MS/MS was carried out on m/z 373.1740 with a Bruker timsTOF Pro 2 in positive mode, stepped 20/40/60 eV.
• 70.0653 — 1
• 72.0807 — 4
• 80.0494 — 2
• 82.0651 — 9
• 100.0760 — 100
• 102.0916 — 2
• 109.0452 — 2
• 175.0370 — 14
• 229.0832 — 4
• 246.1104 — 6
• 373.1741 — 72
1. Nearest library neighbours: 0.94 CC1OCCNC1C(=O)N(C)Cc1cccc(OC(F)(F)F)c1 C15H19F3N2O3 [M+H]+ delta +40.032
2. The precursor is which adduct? [M+H]+
3. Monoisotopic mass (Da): 372.1661
4. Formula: C18H23F3N2O3
5. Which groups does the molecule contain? amide; secondary amine; benzene ring; morpholine; trifluoromethyl
6. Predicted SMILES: CC1OCCNC1C(=O)NCC1(c2cccc(OC(F)(F)F)c2)CCC1
